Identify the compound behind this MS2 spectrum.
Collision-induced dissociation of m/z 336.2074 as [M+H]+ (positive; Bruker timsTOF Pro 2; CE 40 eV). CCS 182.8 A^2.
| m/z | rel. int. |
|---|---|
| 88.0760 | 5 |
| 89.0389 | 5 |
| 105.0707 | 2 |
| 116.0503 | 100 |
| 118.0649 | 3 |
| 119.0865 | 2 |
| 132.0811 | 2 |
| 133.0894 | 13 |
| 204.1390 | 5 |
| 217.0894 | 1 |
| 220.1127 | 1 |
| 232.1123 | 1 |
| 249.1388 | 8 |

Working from [M+H]+: M = 336.2074 - 1.0073 = 335.2001 Da.
20 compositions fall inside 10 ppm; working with C21H25N3O (+1.1 ppm; RDBE 11).
Given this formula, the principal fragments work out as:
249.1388 C17H17N2+, loss of morpholine (C4H9NO)
204.1390 C13H18NO+, loss of C8H8N2
133.0894 C9H11N+, loss of C12H15N2O
116.0503 C8H6N+, loss of C13H20N2O
88.0760 C4H10NO+, loss of C17H16N2
Fragment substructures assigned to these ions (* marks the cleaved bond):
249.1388 *C(CNCc1cccc(C#N)c1)c1cccc(C)c1
204.1390 *CC(c1cccc(C)c1)N1CCOCC1
133.0894 *NCC(*)c1cccc(C)c1
116.0503 *Cc1cccc(C#N)c1
This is 3-({[2-(3-methylphenyl)-2-(morpholin-4-yl)ethyl]amino}methyl)benzonitrile (C21H25N3O): C(#N)c1cccc(CNCC(c2cccc(C)c2)N2CCOCC2)c1
